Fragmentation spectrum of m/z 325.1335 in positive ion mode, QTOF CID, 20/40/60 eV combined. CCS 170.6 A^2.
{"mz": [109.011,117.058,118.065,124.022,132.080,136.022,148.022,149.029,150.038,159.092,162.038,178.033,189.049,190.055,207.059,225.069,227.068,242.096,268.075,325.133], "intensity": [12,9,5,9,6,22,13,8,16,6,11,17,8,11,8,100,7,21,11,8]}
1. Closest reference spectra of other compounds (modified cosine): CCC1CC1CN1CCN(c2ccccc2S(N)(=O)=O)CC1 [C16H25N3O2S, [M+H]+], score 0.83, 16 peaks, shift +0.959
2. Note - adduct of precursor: [M+H]+
3. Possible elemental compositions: C14H20N4O3S (+1.9 ppm), C13H22ClFN2O4 (+3.1 ppm), C18H22ClFO2 (-9.3 ppm); 49 CHNOPSFCl formulas within 10 ppm
4. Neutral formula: C14H20N4O3S
5. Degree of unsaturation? 7
6. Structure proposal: NS(=O)(=O)c1ccccc1N1CCN(C(=O)NC2CC2)CC1
